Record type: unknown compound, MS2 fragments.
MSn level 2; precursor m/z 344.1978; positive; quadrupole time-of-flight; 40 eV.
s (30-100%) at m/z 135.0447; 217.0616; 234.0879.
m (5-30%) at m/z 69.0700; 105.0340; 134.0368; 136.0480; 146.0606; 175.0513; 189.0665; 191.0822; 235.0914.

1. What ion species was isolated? [M+H]+
2. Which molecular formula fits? C19H25N3O3
3. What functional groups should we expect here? amide; methoxy; benzene ring
4. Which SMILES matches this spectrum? COc1ccccc1-c1nnc(CC(=O)NC2CC(C)CC(C)C2)o1
